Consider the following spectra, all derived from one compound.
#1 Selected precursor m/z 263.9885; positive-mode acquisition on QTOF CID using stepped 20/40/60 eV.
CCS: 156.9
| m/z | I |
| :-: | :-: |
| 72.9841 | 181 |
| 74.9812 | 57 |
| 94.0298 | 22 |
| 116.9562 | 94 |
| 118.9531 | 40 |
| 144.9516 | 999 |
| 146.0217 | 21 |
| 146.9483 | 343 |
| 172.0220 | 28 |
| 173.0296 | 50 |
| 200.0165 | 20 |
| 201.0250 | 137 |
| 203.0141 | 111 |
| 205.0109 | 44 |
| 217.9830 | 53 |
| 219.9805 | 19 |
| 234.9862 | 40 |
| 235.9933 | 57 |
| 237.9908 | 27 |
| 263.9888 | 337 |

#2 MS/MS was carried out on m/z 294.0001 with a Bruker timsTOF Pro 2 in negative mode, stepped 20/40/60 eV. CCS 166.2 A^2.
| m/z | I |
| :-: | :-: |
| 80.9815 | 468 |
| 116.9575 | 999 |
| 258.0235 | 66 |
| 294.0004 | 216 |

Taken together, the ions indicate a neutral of 295.0074 from 263.9885 as [M+H-CH3OH]+; 295.0074 from 294.0001 as [M-H]-.
Molecular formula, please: C13H10ClNO3S. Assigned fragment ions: from the [M+H-CH3OH]+ precursor, 235.9933 C11H7ClNOS+; 217.9830 C11H5ClNS+; 201.0250 C11H7NOS+; 144.9516 C5H2ClOS+; 116.9562 C4H2ClS+. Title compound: methyl 3-(5-chlorothiophene-2-amido)benzoate. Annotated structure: COC(=O)c1cccc(NC(=O)c2ccc(Cl)s2)c1.
